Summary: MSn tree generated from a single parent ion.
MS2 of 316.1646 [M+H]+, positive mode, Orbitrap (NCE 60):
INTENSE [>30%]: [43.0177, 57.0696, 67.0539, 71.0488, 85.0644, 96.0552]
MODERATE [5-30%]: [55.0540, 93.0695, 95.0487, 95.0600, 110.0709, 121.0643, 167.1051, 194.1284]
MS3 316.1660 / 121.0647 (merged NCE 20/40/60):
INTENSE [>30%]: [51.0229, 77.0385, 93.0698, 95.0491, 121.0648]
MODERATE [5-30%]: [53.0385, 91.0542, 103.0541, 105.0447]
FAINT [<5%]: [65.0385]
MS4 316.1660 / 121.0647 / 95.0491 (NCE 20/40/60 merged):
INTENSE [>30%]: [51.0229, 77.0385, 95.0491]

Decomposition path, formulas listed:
C17H22N3O3+, minus C9H13N3O2 gives C8H9O+, minus C2H2 gives C6H7O+
Anyone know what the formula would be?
C17H21N3O3
Please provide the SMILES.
CC(Oc1ccccc1)C(=O)Nc1cnn(CC2CCCO2)c1
